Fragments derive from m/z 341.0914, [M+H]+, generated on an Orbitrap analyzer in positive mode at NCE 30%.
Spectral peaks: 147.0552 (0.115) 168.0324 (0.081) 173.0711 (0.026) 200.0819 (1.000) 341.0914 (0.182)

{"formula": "C16H13ClN6O", "smiles": "O=c1ccc(-c2ccncc2)nn1C1CN(c2ncc(Cl)cn2)C1"}
